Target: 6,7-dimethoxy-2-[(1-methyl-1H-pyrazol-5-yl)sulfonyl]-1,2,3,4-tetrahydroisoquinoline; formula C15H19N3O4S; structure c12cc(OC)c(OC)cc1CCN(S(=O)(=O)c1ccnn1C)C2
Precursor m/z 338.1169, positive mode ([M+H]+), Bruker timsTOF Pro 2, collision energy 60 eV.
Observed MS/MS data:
# m/z	rel. int.	label
82.053	100.0	C4H6N2+
81.045	91.4	C4H5N2+
83.061	42.4	C4H7N2+
176.072	19.7	C10H10NO2+
121.066	18.2	C8H9O+
174.034	15.2
147.023	13.3	C4H7N2O2S+
148.077	11.6	C9H10NO+
107.050	11.1	C7H7O+
150.067	10.1
134.068	9.5
135.044	9.1	C8H7O2+
Collision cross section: 175.9
